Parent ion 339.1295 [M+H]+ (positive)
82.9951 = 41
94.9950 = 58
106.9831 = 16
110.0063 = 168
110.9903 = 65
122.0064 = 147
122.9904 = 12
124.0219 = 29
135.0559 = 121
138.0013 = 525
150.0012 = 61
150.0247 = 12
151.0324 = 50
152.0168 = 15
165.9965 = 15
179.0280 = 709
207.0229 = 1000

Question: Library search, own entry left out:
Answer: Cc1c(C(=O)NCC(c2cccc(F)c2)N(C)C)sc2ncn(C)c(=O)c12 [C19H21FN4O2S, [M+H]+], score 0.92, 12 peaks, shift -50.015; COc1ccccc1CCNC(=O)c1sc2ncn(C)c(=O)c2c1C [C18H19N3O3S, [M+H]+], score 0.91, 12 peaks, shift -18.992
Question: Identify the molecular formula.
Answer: C15H19FN4O2S
Question: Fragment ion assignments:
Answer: 207.0229 C9H7N2O2S+; 151.0324 C7H7N2S+; 150.0012 C7H4NOS+
Question: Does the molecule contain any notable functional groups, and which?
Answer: amide; secondary amine; thiophene; pyrimidine
Question: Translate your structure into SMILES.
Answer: Cc1c(C(=O)N2CCNCC(C)(F)C2)sc2ncn(C)c(=O)c12
Question: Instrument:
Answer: Bruker timsTOF Pro 2
Question: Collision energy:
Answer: 60 eV
Question: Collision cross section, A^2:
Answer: 203.6
